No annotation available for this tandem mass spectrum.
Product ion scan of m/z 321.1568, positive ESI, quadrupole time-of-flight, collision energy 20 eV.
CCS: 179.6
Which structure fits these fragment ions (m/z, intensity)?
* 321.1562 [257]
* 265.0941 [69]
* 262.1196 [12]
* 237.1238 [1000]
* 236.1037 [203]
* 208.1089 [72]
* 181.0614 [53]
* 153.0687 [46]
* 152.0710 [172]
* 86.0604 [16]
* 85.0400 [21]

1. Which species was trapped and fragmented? [M+H]+
2. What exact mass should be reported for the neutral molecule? 320.1485
3. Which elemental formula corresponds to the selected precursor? C15H21N4O4+
4. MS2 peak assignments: 265.0941 C11H13N4O4+; 237.1238 C12H17N2O3+; 181.0614 C8H9N2O3+; 152.0710 C8H10NO2+
5. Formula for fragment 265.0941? C11H13N4O4+
6. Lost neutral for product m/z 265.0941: C4H8
7. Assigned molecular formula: C15H20N4O4
8. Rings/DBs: 8
9. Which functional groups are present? amide, morpholine
10. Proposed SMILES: CCC(C)c1cc(C(=O)N2CCOCC2c2nnc(C)o2)on1
